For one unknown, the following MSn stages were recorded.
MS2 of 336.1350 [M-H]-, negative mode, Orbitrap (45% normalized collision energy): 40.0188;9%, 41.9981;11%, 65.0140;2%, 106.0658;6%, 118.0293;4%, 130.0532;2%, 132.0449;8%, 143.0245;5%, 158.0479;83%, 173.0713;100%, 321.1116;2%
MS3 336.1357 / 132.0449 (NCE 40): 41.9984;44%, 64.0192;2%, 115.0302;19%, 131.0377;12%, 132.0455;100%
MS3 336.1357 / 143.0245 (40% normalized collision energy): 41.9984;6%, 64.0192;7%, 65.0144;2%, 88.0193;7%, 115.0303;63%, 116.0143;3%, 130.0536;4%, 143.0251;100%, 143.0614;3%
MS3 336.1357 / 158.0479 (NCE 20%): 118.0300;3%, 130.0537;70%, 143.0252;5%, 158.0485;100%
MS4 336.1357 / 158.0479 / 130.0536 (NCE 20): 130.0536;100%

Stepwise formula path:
C19H18N3O3-, minus C11H12N2O2 gives C8H6NO-
C19H18N3O3-, minus C10H12NO2 gives C9H6N2O-, minus CO gives C8H6N2-
1. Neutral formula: C19H19N3O3
2. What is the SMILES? c1(C)ccc(CO)cc1NC(=O)c1cc(-c2cccc(OC)c2)n[nH]1
